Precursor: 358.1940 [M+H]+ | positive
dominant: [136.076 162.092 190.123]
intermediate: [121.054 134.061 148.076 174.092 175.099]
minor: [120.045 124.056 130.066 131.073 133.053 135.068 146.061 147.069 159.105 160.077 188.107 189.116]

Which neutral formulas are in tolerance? C15H27F4N3S (+1.5 ppm), C20H24FN3O2 (+4.1 ppm), C12H28FN5O4S (+5.9 ppm), C15H25ClFN7 (+6.5 ppm); 46 CHNOPSFCl formulas within 10 ppm. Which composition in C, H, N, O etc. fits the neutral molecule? C20H24FN3O2. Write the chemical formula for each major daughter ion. 175.099 C11H13NO+; 162.092 C10H12NO+; 148.076 C9H10NO+; 135.068 C8H9NO+; 133.053 C8H7NO+; 120.045 C7H6NO+. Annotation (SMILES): COc1ccccc1N1CCC(NC(C(N)=O)c2ccc(F)cc2)CC1. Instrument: Bruker timsTOF Pro 2. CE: 40 eV.
